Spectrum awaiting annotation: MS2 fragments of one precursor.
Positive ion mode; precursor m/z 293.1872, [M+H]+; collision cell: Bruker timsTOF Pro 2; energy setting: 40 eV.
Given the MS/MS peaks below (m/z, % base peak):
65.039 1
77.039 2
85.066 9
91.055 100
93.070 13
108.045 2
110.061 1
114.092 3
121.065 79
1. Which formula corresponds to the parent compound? C16H24N2O3
2. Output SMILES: COc1ccccc1CN(C)C(=O)C1(OC)CCNCC1
